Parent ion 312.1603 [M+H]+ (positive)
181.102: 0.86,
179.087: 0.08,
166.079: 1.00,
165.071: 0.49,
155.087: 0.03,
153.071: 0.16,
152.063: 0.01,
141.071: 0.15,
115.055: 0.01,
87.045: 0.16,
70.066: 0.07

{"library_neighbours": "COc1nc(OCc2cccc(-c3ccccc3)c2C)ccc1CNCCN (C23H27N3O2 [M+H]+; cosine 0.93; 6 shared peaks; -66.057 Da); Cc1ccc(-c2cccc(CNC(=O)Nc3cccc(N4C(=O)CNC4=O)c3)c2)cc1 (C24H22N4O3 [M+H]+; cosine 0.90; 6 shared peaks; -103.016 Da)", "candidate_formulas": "C16H22FNO4 (-0.8 ppm), C19H21NO3 (+2.8 ppm), C9H22FN7O2S (-3.0 ppm), C13H22N5O2P (+6.1 ppm), C12H26FN3OS2 (+9.3 ppm); 27 CHNOPSFCl formulas within 10 ppm", "formula": "C19H21NO3", "precursor_ion": "C19H22NO3+", "fragments": "181.102 C14H13+, 166.079 C13H10+, 165.071 C13H9+", "groups": "amide, benzene ring, pyrrolidine", "smiles": "O=C(C1COCCO1)N1CCCC1c1cccc2ccccc12", "instrument": "Bruker timsTOF Pro 2", "collision_energy": "40 eV", "ccs": "171.2"}
